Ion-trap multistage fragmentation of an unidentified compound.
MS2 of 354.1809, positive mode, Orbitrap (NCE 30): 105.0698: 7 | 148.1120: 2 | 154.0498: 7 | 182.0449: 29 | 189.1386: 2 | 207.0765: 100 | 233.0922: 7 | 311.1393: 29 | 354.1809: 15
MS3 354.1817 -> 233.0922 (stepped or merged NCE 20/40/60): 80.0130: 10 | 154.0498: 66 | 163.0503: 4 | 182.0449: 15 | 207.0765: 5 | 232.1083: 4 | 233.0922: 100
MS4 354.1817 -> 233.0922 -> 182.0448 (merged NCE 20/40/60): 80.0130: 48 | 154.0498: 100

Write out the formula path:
C20H24N3O3+ -(C8H11N)-> C12H13N2O3+
- Note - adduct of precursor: [M+H]+
- Write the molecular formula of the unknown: C20H23N3O3
- Structure, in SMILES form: O=C(c1ccc2c(n1)OCCO2)N1CCN(CCc2ccccc2)CC1
